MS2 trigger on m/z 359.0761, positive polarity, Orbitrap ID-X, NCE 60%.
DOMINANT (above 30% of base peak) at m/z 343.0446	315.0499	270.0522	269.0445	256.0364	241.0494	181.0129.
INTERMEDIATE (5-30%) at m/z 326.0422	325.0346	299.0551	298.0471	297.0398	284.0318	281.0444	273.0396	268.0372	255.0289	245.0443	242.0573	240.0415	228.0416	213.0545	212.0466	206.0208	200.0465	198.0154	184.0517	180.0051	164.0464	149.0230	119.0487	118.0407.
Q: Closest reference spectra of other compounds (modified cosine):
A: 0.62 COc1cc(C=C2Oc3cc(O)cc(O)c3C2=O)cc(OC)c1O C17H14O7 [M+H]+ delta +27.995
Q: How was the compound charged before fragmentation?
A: [M+H]+
Q: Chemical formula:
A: C18H14O8
Q: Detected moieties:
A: phenol; methoxy; benzene ring
Q: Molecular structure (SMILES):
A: COc1cc(-c2coc3cc4c(c(O)c3c2=O)OCO4)cc(O)c1OC
Q: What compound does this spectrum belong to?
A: Dichotomitin
